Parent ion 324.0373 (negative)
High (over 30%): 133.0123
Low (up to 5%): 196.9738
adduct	[M-H]-
candidate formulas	C14H15NO4S2 (+1.0 ppm), C13H13FN3O2PS (-1.3 ppm), C9H8ClN9O3 (+2.2 ppm), C15H11N5S2 (-3.1 ppm), C11H14Cl2F5N (+6.9 ppm); 79 CHNOPSFCl formulas within 10 ppm
formula	C14H15NO4S2
groups	carboxylic acid, sulfonamide, benzene ring, pyrrolidine, thiophene
name	rac-(2R,5R)-1-(1-benzothiophene-3-sulfonyl)-5-methylpyrrolidine-2-carboxylic acid
smiles	CC1CCC(C(=O)O)N1S(=O)(=O)c1csc2ccccc12
instrument	Bruker timsTOF Pro 2
collision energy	40 eV
ccs	171.2
